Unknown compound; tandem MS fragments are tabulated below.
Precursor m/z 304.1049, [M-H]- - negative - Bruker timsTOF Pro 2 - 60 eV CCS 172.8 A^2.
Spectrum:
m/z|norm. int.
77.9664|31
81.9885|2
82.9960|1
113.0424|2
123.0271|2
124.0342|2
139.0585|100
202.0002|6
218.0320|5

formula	C13H23NO3S2
smiles	CC(C)C(CO)NS(=O)(=O)c1ccc(C(C)(C)C)s1
